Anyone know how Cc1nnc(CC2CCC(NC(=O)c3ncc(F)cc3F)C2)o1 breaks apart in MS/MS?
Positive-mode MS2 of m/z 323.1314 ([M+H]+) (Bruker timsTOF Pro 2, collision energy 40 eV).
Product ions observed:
m/z (Th)  rel. int.  Ion
99.0556  100  C4H7N2O+
165.1028  99  C9H13N2O+
142.0101  96  C6H2F2NO+
114.0152  48  C5H2F2N+
67.0549  24  C5H7+
159.0371  9  C6H5F2N2O+
81.0710  7  C6H9+
123.0923  5
